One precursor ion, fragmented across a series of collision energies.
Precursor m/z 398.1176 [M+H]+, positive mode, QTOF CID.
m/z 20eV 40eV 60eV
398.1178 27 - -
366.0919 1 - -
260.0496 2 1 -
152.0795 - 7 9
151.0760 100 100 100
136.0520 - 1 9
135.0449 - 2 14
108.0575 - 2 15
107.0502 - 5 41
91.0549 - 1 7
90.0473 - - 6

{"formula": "C20H19N3O4S", "smiles": "COc1ccc(CNc2nc(-c3ccc4c(c3)NC(=O)CO4)cs2)cc1OC"}
